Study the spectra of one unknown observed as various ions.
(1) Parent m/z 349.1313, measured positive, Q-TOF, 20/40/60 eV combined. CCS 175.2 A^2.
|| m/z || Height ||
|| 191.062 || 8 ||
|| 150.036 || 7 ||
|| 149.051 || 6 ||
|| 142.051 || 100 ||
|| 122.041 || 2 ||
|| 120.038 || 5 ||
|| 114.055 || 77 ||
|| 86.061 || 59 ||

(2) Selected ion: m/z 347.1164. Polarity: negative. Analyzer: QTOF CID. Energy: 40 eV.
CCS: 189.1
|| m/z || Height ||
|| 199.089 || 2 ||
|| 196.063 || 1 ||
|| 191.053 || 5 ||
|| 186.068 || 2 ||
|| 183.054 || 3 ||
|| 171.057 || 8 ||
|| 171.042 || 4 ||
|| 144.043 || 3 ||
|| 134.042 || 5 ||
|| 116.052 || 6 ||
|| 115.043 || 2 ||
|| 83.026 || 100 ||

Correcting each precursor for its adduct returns 348.1240 from 349.1313 as [M+H]+, 348.1237 from 347.1164 as [M-H]-.
Formula: C16H17FN4O4
Fragments: from the [M+H]+ precursor, 191.062 C10H8FN2O+, 150.036 C8H5FNO+, 149.051 C8H6FN2+, 114.055 C5H8NO2+, 86.061 C4H8NO+
Smiles: O=C(CN1CCOCC1=O)NC(c1noc(C)n1)c1ccccc1F
